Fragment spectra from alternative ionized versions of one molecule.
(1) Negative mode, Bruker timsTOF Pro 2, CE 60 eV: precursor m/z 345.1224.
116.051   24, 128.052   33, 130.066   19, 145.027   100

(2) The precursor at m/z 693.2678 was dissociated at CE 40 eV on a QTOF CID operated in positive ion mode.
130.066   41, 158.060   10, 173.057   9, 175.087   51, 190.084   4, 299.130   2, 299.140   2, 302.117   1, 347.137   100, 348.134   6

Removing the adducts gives 346.1297 from 345.1224 as [M-H]-; 346.1303 from 693.2678 as [2M+H]+.
FORMULA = C19H17F3N2O
FRAGMENTS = from the [M-H]- precursor, 145.027 C7H4F3-, 130.066 C9H8N-, 116.051 C8H6N-
SMILES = CC(NC(=O)Cc1c[nH]c2ccccc12)c1ccc(C(F)(F)F)cc1
